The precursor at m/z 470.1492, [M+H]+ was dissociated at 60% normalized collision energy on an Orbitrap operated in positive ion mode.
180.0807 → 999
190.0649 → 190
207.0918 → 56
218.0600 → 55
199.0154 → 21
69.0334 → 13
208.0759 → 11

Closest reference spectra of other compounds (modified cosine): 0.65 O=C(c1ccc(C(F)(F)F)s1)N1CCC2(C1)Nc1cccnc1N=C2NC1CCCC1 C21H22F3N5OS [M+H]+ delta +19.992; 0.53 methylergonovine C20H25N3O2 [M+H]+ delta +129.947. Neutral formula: C22H20F5N3O3. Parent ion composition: C22H21F5N3O3+. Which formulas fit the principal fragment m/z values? 207.0918 C14H11N2+, 190.0649 C6H9F5N+, 180.0807 C13H10N+. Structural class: Organoheterocyclic compounds > Benzazepines > Dibenzazepines. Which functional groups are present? amide; lactam; benzene ring; trifluoromethyl. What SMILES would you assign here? CC(C)(C(=O)NCC(F)(F)C(F)(F)F)C(=O)NC1C(=O)Nc2ccccc2-c2ccccc21.
